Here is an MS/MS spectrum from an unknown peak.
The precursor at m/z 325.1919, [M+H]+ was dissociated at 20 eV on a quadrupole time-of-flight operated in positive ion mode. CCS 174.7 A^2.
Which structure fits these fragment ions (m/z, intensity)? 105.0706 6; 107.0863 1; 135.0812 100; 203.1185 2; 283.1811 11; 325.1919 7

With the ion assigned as [M+H]+, the free molecule has mass 325.1919 - 1.0073 = 324.1846.
Formula: C20H24N2O2, +2.6 ppm, RDBE 10 (one of 28 candidates at 10 ppm).
Fragment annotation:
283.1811 C18H23N2O+, loss of ketene (C2H2O)
135.0812 C9H11O+, loss of C11H14N2O
105.0706 C8H9+, loss of C12H16N2O2
Fragment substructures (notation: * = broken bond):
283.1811 *N1CCCN(Cc2cc(C)ccc2OC)c2ccccc21
135.0812 *Cc1cc(C)ccc1OC
105.0706 *Cc1cc(C)ccc1*
Final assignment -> 1-{5-[(2-methoxy-5-methylphenyl)methyl]-2,3,4,5-tetrahydro-1H-1,5-benzodiazepin-1-yl}ethan-1-one, C20H24N2O2, COc1ccc(C)cc1CN1CCCN(C(C)=O)c2ccccc21
